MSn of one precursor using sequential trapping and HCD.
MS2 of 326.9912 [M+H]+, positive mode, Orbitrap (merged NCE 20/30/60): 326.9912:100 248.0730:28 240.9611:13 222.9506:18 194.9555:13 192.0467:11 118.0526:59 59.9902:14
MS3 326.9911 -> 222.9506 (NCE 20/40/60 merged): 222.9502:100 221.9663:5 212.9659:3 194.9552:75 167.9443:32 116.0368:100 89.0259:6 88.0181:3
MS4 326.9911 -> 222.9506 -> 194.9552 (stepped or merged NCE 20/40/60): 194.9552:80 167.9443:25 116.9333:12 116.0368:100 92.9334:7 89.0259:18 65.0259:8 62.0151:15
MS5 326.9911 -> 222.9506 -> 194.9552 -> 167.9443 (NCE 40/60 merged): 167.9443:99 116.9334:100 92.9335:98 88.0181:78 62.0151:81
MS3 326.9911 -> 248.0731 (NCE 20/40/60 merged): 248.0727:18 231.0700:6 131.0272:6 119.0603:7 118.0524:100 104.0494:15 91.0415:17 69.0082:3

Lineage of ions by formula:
C11H12BrN4OS+ -(Br)-> C11H12N4OS+
1. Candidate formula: C11H11BrN4OS
2. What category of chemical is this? Aryl thioethers
3. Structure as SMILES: CCSc1nc(=O)c(-c2cc(Br)ccc2N)n[nH]1
